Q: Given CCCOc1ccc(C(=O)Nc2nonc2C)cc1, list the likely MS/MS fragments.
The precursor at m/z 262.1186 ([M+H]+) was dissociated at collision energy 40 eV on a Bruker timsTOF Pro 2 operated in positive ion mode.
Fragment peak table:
121.0289 100
93.0339 17
163.0761 6
